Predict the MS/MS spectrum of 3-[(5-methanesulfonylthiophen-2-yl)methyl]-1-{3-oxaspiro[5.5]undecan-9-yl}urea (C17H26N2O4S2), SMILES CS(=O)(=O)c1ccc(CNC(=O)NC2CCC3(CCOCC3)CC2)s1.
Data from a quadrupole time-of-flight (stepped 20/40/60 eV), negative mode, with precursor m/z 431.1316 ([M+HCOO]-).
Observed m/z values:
m/e  Int.  Ion
78.985  6  CH3O2S-
152.005  15  C6H4N2OS-
160.973  24  C5H5O2S2-
223.145  21  C12H19N2O2-
305.133  61  C16H21N2O2S-
385.126  100  C17H25N2O4S2-
431.131  38
